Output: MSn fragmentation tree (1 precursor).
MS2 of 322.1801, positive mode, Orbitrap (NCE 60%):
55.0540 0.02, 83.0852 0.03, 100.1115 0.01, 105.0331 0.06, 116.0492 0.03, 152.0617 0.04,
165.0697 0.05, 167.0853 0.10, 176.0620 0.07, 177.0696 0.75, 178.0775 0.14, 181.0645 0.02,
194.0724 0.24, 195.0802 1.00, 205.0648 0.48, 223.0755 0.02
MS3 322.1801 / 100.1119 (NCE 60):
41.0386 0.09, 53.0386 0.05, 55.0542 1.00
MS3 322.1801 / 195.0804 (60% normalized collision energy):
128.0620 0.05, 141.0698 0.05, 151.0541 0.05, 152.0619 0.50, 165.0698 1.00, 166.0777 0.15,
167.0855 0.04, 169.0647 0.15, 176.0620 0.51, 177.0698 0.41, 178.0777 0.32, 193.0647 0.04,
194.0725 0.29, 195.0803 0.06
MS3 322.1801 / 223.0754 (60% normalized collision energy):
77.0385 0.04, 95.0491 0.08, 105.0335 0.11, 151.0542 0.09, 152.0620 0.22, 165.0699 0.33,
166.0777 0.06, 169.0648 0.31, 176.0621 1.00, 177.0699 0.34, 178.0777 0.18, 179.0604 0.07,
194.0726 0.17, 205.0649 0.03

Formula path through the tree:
C21H24NO2+, minus C15H10O2 gives C6H14N+
C21H24NO2+, minus C7H13NO gives C14H11O+
C21H24NO2+, minus C6H13N gives C15H11O2+
adduct: [M+H]+
formula: C21H23NO2
smiles: O=C1c2ccccc2C(O)(Cc2ccccc2)N1C1CCCCC1
